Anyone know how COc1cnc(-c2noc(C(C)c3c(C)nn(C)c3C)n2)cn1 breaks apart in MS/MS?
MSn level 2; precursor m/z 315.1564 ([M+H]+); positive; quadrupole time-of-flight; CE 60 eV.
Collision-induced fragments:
strong (>30%): 137.108
medium (5-30%): 77.039 80.051 81.058 82.066 94.066 96.081 107.061 109.077 111.092 121.077 122.084
